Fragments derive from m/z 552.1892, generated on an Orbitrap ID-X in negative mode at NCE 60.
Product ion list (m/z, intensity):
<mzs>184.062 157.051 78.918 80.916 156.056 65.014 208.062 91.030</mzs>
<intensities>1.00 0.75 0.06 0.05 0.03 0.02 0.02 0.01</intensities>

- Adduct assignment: [M-H]-
- Assigned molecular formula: C26H23F4N9O
- Putative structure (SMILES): N#CCC1(n2cc(-c3ncnc4[nH]ccc34)cn2)CN(C2CCN(C(=O)c3ccnc(C(F)(F)F)c3F)CC2)C1
- Exam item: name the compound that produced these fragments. Itacitinib
